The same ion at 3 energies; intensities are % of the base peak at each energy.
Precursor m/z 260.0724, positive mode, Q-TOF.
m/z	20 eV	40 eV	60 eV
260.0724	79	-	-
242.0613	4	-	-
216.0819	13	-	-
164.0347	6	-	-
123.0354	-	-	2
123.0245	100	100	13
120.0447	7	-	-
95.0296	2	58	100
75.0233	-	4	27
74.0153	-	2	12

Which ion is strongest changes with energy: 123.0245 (C7H4FO+) at the low end, 95.0296 (C6H4F+) at the high end.
Q: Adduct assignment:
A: [M+H]+
Q: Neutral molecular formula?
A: C14H10FNO3
Q: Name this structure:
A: 4-(4-fluorobenzamido)benzoic acid
Q: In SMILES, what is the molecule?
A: c1cc(F)ccc1C(=O)Nc1ccc(C(=O)O)cc1
